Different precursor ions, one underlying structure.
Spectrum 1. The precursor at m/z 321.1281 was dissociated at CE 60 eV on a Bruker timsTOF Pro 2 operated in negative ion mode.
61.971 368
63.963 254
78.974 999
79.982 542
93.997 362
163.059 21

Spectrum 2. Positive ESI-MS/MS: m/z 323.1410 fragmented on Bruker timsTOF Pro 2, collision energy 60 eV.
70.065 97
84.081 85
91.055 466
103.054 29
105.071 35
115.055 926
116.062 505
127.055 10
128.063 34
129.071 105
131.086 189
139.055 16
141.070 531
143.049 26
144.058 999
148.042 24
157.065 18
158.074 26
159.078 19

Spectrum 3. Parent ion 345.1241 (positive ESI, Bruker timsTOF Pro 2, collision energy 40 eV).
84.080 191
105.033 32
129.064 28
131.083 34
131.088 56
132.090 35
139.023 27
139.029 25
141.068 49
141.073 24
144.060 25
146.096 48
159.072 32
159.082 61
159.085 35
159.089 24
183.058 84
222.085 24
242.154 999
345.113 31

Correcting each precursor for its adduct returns 322.1354 from 321.1281 as [M-H]-; 322.1337 from 323.1410 as [M+H]+; 322.1349 from 345.1241 as [M+Na]+.
Formula	C16H22N2O3S
Fragments	from the [M+Na]+ precursor, 242.154 C16H20NO+, 183.058 C8H11N2OS+, 146.096 C10H12N+, 105.033 C7H5O+, 84.080 C5H10N+
Smiles	Cc1ccccc1C1CC1C(=O)N1CCCC1CS(N)(=O)=O
Name	{1-[2-(2-methylphenyl)cyclopropanecarbonyl]pyrrolidin-2-yl}methanesulfonamide
